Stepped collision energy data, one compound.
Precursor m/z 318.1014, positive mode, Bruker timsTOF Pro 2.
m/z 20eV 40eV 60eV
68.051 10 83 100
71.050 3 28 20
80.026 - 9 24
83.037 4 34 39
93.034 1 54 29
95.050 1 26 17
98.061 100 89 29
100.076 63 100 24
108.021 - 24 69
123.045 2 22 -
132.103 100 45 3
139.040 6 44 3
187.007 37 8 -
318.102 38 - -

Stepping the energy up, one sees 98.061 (C5H8NO+) lose its lead to 68.051 (C4H6N+).
1. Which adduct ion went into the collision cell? [M+H]+
2. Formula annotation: C13H19NO6S
3. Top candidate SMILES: COc1cccc(O)c1S(=O)(=O)N1CC(OC)C(OC)C1
